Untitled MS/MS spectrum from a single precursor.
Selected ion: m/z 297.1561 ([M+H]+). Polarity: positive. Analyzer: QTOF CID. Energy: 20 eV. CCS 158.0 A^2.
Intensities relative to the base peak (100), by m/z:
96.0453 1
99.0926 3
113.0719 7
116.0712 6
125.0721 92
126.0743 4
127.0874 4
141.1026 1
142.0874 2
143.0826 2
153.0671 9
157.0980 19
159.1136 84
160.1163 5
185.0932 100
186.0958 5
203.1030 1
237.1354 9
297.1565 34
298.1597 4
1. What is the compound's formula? C13H20N4O4
2. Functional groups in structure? amide, methoxy, urea, piperazine
3. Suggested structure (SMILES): COCC(=O)N1CCN(C(=O)NCc2cc(C)no2)CC1
